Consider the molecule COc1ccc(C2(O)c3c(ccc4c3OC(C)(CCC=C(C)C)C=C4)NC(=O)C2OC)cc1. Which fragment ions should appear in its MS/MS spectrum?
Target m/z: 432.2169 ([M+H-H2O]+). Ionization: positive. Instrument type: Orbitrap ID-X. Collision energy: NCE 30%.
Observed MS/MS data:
mz,intensity,formula
432.218,65,C27H30NO4+
400.192,21,C26H26NO3+
364.155,37,C22H22NO4+
352.155,25,C21H22NO4+
344.129,47,C22H18NO3+
338.139,27,C20H20NO4+
332.129,28,C21H18NO3+
310.108,100,C18H16NO4+
306.113,32,C19H16NO3+
278.082,30,C17H12NO3+
135.117,22,C10H15+
135.044,23,C8H7O2+
109.101,36,C8H13+
93.070,27,C7H9+
81.070,42,C6H9+
69.070,23,C5H9+
